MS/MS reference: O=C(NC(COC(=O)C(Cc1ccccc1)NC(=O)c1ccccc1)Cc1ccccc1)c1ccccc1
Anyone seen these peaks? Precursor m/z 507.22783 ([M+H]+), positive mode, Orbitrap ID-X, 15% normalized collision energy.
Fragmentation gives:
- strong (> 30 %): 238.12254 / 256.13300
- medium (5–30 %): 224.10682 / 252.10176
